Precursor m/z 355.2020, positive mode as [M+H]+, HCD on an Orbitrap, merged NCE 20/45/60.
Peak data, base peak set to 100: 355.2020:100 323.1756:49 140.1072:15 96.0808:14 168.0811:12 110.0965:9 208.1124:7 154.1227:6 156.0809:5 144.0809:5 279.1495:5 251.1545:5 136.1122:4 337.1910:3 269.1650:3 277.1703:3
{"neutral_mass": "354.1943", "precursor_ion": "C21H27N2O3+", "fragments": "323.1756 C20H23N2O2+, 168.0811 C12H10N+, 140.1072 C8H14NO+, 110.0965 C7H12N+, 96.0808 C6H10N+", "neutral_losses": "CH4O (methanol) to 323.1756", "formula": "C21H26N2O3", "rdbe": "10", "class": "Alkaloids and derivatives > Aspidospermatan-type alkaloids", "np_class": "Alkaloids > Tryptophan alkaloids", "groups": "ester; alcohol; methoxy; tertiary amine; aniline nitrogen; benzene ring; piperidine", "smiles": "COC(=O)C1=C2Nc3ccccc3C23CCN2CCCC(C(C)O)(C1)C23", "name": "Minovincinine"}
